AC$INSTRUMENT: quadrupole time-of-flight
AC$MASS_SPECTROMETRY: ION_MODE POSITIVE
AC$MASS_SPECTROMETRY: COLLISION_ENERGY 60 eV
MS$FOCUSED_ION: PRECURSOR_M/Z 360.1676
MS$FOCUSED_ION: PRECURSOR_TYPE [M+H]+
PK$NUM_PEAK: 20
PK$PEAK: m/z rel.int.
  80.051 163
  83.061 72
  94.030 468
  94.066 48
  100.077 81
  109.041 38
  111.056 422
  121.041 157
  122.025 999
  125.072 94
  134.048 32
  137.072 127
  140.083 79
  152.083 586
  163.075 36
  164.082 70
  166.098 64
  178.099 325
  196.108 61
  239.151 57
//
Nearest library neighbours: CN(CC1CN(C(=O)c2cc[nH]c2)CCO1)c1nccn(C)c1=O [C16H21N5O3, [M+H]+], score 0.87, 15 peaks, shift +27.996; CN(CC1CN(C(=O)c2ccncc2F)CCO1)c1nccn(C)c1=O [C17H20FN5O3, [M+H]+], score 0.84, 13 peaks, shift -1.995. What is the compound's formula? C17H21N5O4. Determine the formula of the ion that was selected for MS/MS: C17H22N5O4+. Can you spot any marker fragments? 100.077 = methylene-morpholinium. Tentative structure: CN(CC1CN(C(=O)c2cccnc2O)CCO1)c1nccn(C)c1=O.
